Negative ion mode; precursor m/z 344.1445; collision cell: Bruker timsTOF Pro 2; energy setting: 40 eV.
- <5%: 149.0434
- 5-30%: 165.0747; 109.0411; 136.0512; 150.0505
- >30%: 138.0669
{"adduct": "[M-H]-", "formula": "C18H23N3O2S", "precursor_ion": "C18H22N3O2S-", "fragments": "165.0747 C10H13S-, 138.0669 C6H8N3O-, 109.0411 C5H5N2O-", "rdbe": "9", "smiles": "Cc1cc(=O)[nH]c(CNC(=O)CSc2ccc(C(C)(C)C)cc2)n1"}
